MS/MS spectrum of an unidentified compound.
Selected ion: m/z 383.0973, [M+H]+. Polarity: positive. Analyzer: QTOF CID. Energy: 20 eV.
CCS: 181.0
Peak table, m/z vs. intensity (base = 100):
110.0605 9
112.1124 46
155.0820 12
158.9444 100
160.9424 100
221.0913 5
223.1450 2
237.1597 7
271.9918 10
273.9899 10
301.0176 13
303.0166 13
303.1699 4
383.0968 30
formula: C17H23BrN2O3
smiles: CN(Cc1ccc(Br)o1)C(=O)C1CC(=O)N(C2CCCCC2)C1
